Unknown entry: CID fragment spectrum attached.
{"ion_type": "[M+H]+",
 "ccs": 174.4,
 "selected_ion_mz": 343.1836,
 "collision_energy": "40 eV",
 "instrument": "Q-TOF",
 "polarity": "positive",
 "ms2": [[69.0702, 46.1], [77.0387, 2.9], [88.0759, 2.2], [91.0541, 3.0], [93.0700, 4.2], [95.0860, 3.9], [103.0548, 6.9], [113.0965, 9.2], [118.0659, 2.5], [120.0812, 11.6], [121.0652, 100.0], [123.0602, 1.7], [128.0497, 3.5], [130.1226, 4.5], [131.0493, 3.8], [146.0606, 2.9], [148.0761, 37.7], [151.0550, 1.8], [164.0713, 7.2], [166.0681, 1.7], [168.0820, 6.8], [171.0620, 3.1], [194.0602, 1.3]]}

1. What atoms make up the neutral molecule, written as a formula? C17H24F2N2O3
2. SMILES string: CC1CC(NC(=O)NCCc2ccccc2OC(F)F)CC(C)O1
